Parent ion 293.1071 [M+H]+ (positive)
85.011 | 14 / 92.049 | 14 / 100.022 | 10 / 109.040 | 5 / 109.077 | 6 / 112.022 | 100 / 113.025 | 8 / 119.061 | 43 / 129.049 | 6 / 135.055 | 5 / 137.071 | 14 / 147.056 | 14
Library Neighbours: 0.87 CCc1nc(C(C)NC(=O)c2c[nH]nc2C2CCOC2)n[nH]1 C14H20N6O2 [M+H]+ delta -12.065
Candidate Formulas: C13H13F5N2 (-0.2 ppm), C13H16N4O2S (+1.5 ppm), C6H19ClFN6O2P (+6.4 ppm); 40 CHNOPSFCl formulas within 10 ppm
Formula: C13H16N4O2S
Smiles: Cc1ncsc1CNC(=O)c1c[nH]nc1C1CCOC1
Instrument: Bruker timsTOF Pro 2
Collision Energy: 40 eV
Ccs: 167.7
